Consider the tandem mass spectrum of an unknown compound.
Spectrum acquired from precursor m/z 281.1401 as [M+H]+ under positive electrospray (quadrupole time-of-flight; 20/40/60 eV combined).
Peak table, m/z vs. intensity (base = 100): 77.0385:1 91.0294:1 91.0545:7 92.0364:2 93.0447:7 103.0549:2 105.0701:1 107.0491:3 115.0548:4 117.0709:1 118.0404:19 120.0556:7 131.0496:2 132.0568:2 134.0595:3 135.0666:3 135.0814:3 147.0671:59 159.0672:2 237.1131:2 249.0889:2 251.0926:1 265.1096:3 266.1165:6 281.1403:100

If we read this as [M+H]+, the neutral should be 281.1401 - 1.0073 = 280.1328 Da.
Even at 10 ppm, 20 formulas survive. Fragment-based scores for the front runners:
C16H16N4O +1.5 ppm, 100%
C13H17FN4O2 -2.6 ppm, 97%
C9H13FN10 +7.0 ppm, 98%
C16H16N4O explains m/z 135.0814 as C9H11O+, a fragment for which C9H13FN10 has no subformula.
Of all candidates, C16H16N4O explains the product ions best (+1.5 ppm, RDBE 11).
So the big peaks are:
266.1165 C15H14N4O+, loss of a methyl radical (CH3)
265.1096 C15H13N4O+, loss of CH4
147.0671 C7H7N4+, loss of C9H10O
135.0814 C9H11O+, loss of C7H6N4
120.0556 C6H6N3+, loss of C10H11NO
118.0404 C6H4N3+, loss of C10H13NO
115.0548 C9H7+, loss of C7H10N4O
91.0545 C7H7+, loss of C9H10N4O; benzyl/tropylium
Annotation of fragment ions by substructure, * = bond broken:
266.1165 *Oc1ccc2c(c1)CN(c1ncnc3[nH]ccc13)CC2
265.1096 *Oc1ccc2c(c1)CN(c1ncnc3[nH]ccc13)CC2
120.0556 *c1ncnc2[nH]ccc12
118.0404 *c1ncnc2[nH]ccc12
The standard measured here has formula C16H16N4O and structure COc1ccc2c(c1)CN(c1ncnc3[nH]ccc13)CC2.
